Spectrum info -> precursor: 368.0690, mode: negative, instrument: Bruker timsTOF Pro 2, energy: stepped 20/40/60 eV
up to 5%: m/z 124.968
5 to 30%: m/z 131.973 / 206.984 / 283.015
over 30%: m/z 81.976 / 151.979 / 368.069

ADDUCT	[M-H]-
FRAGMENTS	151.979 C4HF3NS-; 131.973 C4F2NS-; 81.976 C3NS-
FORMULA	C16H14F3N3O2S
GROUPS	amide; lactam; benzene ring; thiazole; trifluoromethyl
SMILES	N1(c2ccccc2C(=O)NCc2nc(C(F)(F)F)cs2)CCCC1=O
